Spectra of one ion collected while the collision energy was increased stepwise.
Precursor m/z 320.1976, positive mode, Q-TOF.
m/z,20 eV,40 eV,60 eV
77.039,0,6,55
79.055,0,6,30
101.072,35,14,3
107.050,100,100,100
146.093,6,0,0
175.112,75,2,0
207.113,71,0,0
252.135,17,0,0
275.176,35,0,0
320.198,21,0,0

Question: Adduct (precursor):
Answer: [M+H]+
Question: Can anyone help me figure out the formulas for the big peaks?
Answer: 275.176 C16H23N2O2+, 252.135 C12H18N3O3+, 207.113 C11H15N2O2+, 175.112 C12H15O+, 107.050 C7H7O+, 101.072 C4H9N2O+, 79.055 C6H7+, 77.039 C6H5+
Question: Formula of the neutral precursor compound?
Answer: C17H25N3O3
Question: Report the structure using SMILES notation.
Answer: CN(CC(N)=O)CC(=O)NCc1ccccc1OC1CCCC1
